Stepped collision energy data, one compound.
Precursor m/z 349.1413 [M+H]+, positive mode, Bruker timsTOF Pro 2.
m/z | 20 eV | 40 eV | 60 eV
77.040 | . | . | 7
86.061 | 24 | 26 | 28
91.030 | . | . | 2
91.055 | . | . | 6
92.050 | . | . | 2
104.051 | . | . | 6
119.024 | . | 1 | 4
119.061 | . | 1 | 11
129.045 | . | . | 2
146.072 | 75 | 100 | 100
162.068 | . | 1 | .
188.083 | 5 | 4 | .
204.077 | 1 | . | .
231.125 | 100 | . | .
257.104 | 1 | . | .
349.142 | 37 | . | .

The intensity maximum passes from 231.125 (C12H15N4O+) at low energy to 146.072 (C8H8N3+) at high energy.
- Which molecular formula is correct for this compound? C18H16N6O2
- Structure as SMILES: N#Cc1c[nH]c(C(=O)N2CCOCC2c2ncnn2-c2ccccc2)c1
- Compound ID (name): 5-[3-(1-phenyl-1H-1,2,4-triazol-5-yl)morpholine-4-carbonyl]-1H-pyrrole-3-carbonitrile
